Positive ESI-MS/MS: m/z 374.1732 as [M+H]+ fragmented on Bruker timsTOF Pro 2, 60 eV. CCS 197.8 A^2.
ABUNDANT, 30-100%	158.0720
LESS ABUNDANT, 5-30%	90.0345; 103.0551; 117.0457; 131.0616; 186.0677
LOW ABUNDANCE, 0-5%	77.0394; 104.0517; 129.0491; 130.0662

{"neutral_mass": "373.1651", "candidate_formulas": "C20H19N7O (+2.2 ppm), C24H23NO3 (-5.0 ppm), C20H24FN3OS (+9.4 ppm), C14H24FN7O2S (-9.9 ppm); 72 CHNOPSFCl formulas within 10 ppm", "formula": "C20H19N7O", "fragments": "186.0677 C10H8N3O+, 158.0720 C9H8N3+, 90.0345 C6H4N+", "smiles": "CCc1n[nH]c(-c2ccccc2NC(=O)c2ccc(-c3nnc(C)[nH]3)cc2)n1"}
